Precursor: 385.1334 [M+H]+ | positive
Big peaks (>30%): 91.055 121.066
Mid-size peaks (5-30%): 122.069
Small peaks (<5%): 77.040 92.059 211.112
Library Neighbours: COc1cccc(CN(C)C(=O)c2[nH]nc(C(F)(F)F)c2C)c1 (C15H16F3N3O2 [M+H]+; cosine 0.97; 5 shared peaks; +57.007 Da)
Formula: C19H20N4O3S
Fragments: 121.066 C8H9O+; 91.055 C7H7+
Rdbe: 12
Groups: amide, methoxy, thioether, benzene ring
Smiles: COc1ccc(CNC(=O)CSc2n[nH]c(=O)n2Cc2ccccc2)cc1
Instrument: Bruker timsTOF Pro 2
Collision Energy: 40 eV
Ccs: 197.1
